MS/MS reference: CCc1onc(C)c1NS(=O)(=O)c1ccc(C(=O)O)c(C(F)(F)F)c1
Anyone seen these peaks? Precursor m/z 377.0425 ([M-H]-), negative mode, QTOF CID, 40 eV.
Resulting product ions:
121.0090 26
141.0155 20 C7H3F2O-
144.0190 46
149.0040 10
161.0223 23 C7H4F3O-
169.0108 100 C8H3F2O2-
185.0052 3
189.0166 27 C8H4F3O2-
205.0120 36
207.9811 26 C7H3F3O2S-
252.9789 7 C8H4F3O4S-
